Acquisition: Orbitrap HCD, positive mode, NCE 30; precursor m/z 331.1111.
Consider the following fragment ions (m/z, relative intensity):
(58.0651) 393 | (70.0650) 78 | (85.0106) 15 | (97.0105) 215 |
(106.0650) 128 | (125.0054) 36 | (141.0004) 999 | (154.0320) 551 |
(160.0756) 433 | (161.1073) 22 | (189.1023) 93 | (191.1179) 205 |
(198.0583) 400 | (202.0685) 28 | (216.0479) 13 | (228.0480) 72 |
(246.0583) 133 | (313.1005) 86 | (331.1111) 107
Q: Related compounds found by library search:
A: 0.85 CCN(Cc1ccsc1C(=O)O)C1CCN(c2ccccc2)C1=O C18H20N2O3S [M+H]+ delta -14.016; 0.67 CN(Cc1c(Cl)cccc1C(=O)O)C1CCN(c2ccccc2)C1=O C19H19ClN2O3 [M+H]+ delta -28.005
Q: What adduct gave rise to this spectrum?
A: [M+H]+
Q: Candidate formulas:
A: C17H18N2O3S (0.0 ppm), C11H17F3N2O6 (-0.1 ppm), C12H21F2O6P (-1.7 ppm), C9H22N4O5S2 (+2.0 ppm); 38 CHNOPSFCl formulas within 5 ppm
Q: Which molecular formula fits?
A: C17H18N2O3S
Q: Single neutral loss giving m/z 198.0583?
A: C8H7NO
Q: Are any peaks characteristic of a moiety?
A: 70.0650 = pyrrolinium (proline/pyrrolidine immonium)
Q: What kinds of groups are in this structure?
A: carboxylic acid, lactam, tertiary amine, benzene ring, thiophene
Q: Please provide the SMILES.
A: CN(Cc1ccsc1C(=O)O)C1CCN(c2ccccc2)C1=O
